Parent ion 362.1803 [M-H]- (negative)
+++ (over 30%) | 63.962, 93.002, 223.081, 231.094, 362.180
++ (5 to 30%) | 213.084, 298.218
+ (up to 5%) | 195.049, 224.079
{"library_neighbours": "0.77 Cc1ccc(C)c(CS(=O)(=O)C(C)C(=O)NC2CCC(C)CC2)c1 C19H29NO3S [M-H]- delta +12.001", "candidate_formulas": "C13H29N7OS2 (+0.2 ppm), C20H29NO3S (+2.1 ppm), C11H26N9O3P (-5.6 ppm), C13H29F3N3O3P (-6.3 ppm); 41 CHNOPSFCl formulas within 10 ppm", "formula": "C20H29NO3S", "rdbe": "7", "smiles": "CC1CCCCC1NC(=O)C(C)S(=O)(=O)Cc1ccccc1C1CC1", "instrument": "Bruker timsTOF Pro 2", "collision_energy": "stepped 20/40/60 eV", "ccs": "188.6"}
